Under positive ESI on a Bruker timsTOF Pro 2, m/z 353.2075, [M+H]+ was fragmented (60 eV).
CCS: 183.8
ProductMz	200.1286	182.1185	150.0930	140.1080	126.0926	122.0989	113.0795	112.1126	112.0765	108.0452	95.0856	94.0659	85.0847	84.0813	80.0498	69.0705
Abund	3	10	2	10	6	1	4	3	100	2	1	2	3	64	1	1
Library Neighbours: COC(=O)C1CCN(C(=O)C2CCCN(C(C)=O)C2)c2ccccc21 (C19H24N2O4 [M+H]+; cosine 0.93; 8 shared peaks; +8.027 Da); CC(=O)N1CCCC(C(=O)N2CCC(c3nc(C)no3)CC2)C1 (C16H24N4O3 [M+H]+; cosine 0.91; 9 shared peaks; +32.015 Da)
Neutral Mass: 352.1998
Formula: C18H28N2O5
Smiles: COC(=O)C1CC2C(CCC(C)N2C(=O)C2CCCN(C(C)=O)C2)O1
Name: methyl 4-(1-acetylpiperidine-3-carbonyl)-5-methyl-octahydrofuro[3,2-b]pyridine-2-carboxylate
